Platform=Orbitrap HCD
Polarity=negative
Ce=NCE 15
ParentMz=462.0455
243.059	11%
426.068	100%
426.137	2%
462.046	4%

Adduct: [M+Cl]-
Neutral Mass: 427.0757
Precursor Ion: C21H18Cl2N3O3S-
Fragments: 426.068 C21H17ClN3O3S-; 243.059 C13H11N2OS-
Neutral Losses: ClH (hydrogen chloride) to 426.068
Formula: C21H18ClN3O3S
Rdbe: 14
Groups: amide; methoxy; benzene ring; imidazole; thiazole; aryl chloride
Smiles: COc1ccc(-c2cn3c(CC(=O)Nc4ccc(OC)c(Cl)c4)csc3n2)cc1
